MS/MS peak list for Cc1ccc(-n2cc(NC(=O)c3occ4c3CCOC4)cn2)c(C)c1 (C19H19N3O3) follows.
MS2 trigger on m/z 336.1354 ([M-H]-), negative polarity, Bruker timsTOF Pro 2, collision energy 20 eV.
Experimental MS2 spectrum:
336.136 = 100, 306.126 = 66, 185.070 = 16, 212.081 = 4, 212.099 = 3, 119.061 = 3, 183.094 = 3
